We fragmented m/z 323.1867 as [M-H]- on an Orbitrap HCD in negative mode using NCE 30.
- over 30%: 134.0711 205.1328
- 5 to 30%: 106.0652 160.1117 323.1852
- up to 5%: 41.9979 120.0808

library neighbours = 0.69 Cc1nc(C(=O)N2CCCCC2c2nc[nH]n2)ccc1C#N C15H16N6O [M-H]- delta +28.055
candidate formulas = C18H28O5 (+0.9 ppm), C9H22F2N10O (-2.0 ppm), C19H24N4O (-3.2 ppm); 12 CHNOPSFCl formulas within 5 ppm
formula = C19H24N4O
precursor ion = C19H23N4O-
smiles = CCC(Nc1ccc(C)cc1C)C(=O)NN=Cc1cccc(C)n1
